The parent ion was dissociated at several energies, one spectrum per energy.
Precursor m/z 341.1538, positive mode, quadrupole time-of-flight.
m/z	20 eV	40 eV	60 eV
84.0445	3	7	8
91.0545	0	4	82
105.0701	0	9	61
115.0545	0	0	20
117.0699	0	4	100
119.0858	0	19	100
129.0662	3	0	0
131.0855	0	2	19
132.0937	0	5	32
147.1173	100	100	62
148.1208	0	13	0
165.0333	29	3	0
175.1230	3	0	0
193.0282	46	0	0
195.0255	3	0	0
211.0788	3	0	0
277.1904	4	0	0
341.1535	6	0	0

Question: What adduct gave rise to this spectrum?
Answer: [M+H]+
Question: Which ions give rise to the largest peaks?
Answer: 147.1173 C11H15+; 132.0937 C10H12+; 131.0855 C10H11+
Question: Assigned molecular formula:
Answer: C16H24N2O4S
Question: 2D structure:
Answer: Cc1c(C)c(C)c(S(=O)(=O)N2CCOC(C(N)=O)C2)c(C)c1C
Question: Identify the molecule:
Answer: 4-(2,3,4,5,6-pentamethylbenzenesulfonyl)morpholine-2-carboxamide
